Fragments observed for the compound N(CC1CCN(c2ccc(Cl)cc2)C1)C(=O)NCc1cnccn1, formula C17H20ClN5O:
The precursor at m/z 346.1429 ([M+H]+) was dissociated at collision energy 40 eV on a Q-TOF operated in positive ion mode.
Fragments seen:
strong (>30%): 93.0453 [C5H5N2+] 192.0585 [C11H11ClN+] 194.0738 [C11H13ClN+] 237.0798 [C12H14ClN2O+]
medium (5-30%): 110.0724 [C5H8N3+] 136.0521 140.0269 [C7H7ClN+] 166.0430 [C9H9ClN+] 179.0508 202.1106
weak (<5%): 138.0106 [C7H5ClN+] 145.0898 [C10H11N+] 159.1042 [C11H13N+] 201.1047
Collision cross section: 180.2
